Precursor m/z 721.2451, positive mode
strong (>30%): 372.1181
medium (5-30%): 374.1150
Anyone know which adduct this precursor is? [2M+Na]+
Deduce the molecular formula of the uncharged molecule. C17H23N3OS2
Instrument: Bruker timsTOF Pro 2
Collision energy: stepped 20/40/60 eV
CCS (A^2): 253.3
